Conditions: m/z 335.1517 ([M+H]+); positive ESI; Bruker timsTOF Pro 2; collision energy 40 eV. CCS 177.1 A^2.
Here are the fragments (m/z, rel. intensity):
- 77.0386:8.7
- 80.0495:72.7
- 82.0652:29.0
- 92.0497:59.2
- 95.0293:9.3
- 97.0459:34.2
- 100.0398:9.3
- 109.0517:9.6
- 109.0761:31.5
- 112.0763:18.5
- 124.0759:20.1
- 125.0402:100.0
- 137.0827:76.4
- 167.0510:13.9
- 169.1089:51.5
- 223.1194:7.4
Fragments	137.0827 C6H9N4+; 125.0402 C7H6FO+; 80.0495 C5H6N+
Formula	C16H19FN4O3
Smiles	COC1CN(C(=O)CCOc2ccccc2F)CC1c1c[nH]nn1
Name	3-(2-fluorophenoxy)-1-[(3S,4S)-3-methoxy-4-(1H-1,2,3-triazol-4-yl)pyrrolidin-1-yl]propan-1-one
